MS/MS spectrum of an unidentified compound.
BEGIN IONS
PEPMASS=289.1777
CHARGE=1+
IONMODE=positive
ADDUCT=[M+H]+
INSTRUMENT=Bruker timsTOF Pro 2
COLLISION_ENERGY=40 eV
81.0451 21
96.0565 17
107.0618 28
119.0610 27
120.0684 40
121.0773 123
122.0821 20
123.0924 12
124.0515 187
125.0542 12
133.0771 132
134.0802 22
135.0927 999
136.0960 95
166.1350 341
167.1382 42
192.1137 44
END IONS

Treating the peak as [M+H]+ leaves a neutral of 289.1777 - 1.0073 = 288.1704 Da.
Against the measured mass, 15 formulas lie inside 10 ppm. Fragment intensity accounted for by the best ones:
C14H20N6O +2.0 ppm, 91%
C11H21FN6O2 -2.0 ppm, 88%
C12H25N4O2P -3.8 ppm, 88%
C11H24N6OS -9.7 ppm, 82%
Top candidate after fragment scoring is C14H20N6O at +2.0 ppm with RDBE 8.
MS2 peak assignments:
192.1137 C10H14N3O+, loss of C4H7N3
166.1350 C9H16N3+, loss of C5H5N3O
135.0927 C8H11N2+, loss of C6H10N4O
133.0771 C8H9N2+, loss of C6H12N4O
124.0515 C5H6N3O+, loss of C9H15N3
121.0773 C7H9N2+, loss of C7H12N4O
120.0684 C7H8N2+, loss of C7H13N4O
Parts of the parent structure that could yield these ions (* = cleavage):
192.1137 *C(=O)N(C)CC1CCn2ccnc2C1
166.1350 *N(C)CC1CCn2ccnc2C1
135.0927 *CC1CCn2ccnc2C1
133.0771 *CC1CCn2ccnc2C1
The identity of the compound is CN(CC1CCn2ccnc2C1)C(=O)Nc1ccn(C)n1, formula C14H20N6O.
